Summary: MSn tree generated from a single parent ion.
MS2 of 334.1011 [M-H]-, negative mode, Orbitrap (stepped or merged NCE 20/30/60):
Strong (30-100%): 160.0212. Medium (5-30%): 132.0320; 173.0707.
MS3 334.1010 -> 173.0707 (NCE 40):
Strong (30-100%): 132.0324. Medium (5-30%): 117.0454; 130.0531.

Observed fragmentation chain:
C19H16N3OS- -(C9H7NS)-> C10H9N2O-
Which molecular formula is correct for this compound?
C19H17N3OS
Can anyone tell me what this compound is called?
1-[3-(quinolin-8-ylsulfanyl)propyl]-2,3-dihydro-1H-1,3-benzodiazol-2-one
Give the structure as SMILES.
O=c1[nH]c2ccccc2n1CCCSc1cccc2cccnc12
